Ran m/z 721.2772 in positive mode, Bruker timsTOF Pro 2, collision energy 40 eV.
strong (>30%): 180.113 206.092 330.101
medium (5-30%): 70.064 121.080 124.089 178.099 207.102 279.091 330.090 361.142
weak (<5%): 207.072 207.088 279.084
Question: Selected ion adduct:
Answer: [2M+H]+
Question: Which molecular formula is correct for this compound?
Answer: C18H21ClN4O2
Question: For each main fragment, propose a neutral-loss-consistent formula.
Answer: 330.101 C17H17ClN3O2+, 206.092 C10H12N3O2+, 180.113 C9H14N3O+, 124.089 C6H10N3+, 70.064 C4H8N+
Question: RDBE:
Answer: 10
Question: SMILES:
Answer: CN1C(=O)CC(C(=O)NCCc2cccc(Cl)c2)C1c1cnn(C)c1
